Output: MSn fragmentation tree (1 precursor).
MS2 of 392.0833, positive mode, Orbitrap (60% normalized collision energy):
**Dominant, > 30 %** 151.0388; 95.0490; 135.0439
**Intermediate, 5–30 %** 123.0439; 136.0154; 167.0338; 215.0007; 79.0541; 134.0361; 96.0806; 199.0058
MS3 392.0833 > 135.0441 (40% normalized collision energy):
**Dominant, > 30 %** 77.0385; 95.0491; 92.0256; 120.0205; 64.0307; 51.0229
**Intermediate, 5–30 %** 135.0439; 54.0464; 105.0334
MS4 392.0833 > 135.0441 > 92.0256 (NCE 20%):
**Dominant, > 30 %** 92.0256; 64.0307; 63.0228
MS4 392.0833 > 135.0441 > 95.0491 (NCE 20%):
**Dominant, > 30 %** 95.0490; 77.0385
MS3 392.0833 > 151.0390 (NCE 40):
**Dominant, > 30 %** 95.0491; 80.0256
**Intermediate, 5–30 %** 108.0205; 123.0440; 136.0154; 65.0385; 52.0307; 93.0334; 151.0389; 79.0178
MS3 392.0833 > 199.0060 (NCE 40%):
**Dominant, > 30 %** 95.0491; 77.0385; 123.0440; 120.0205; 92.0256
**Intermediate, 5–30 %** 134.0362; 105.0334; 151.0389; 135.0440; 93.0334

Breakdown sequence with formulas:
C15H22NO7S2+ -(C7H15NO5S2)-> C8H7O2+ -(C2H3O)-> C6H4O+
C15H22NO7S2+ -(C7H15NO5S2)-> C8H7O2+ -(C2O)-> C6H7O+
C15H22NO7S2+ -(C7H15NO4S2)-> C8H7O3+
C15H22NO7S2+ -(C7H15NO3S)-> C8H7O4S+
Adduct: [M+H]+
Formula: C15H21NO7S2
Smiles: COc1ccc(S(=O)(=O)N2CCCC(S(C)(=O)=O)CC2)cc1C(=O)O
